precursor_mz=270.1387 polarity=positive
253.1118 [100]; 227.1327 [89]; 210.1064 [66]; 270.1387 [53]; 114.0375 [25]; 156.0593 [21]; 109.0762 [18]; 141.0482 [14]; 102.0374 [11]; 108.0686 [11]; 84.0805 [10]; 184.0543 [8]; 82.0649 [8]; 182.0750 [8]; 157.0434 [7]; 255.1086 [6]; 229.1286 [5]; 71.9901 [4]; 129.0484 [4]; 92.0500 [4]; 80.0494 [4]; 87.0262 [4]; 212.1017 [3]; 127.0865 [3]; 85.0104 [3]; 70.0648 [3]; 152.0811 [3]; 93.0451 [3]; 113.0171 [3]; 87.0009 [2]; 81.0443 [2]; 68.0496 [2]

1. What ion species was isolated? [M+H]+
2. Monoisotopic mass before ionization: 269.1310
3. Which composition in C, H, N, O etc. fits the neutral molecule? C11H19N5OS
4. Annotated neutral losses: H3N (ammonia) to 253.1118, CHNO (isocyanic acid) to 227.1327
5. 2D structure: NC(=O)N1CCCC(Nc2nc(C(C)C)ns2)C1
6. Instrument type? Bruker timsTOF Pro 2
7. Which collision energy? 20/40/60 eV combined
8. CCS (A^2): 157.4
